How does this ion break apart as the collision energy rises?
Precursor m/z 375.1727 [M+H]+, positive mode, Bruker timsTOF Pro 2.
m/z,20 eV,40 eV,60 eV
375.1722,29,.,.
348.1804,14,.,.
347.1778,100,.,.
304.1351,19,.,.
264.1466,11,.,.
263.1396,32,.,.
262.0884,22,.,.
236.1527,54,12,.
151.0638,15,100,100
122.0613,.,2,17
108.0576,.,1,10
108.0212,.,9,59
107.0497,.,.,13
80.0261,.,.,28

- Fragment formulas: 347.1778 C19H24FN2O3+; 304.1351 C17H19FNO3+; 262.0884 C14H13FNO3+; 80.0261 C5H4O+
- Formula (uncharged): C20H23FN2O4
- Structure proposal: CCCC1(C)C(=O)NCCN1C(=O)c1ccc(COc2ccc(F)cc2)o1
